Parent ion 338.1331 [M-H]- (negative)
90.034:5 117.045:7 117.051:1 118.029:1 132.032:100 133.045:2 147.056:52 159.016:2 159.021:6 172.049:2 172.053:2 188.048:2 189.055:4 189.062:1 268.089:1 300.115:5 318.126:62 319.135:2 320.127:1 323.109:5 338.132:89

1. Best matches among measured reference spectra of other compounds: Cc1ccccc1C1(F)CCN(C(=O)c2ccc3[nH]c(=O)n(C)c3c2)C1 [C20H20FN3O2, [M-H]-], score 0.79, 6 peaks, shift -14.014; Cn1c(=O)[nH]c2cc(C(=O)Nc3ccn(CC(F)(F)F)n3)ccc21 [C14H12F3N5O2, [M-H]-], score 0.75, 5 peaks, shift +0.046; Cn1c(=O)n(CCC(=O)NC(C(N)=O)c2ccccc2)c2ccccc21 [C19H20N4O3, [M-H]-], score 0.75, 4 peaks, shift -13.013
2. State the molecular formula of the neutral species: C16H19F2N3O3
3. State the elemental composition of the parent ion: C16H18F2N3O3-
4. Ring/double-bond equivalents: 8
5. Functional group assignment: amide, alcohol, methoxy, pyridine, pyrazole
6. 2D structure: COc1cccn2ncc(C(=O)NCC3(O)CCC(F)(F)CC3)c12
7. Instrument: Bruker timsTOF Pro 2
8. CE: stepped 20/40/60 eV
9. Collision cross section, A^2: 178.0
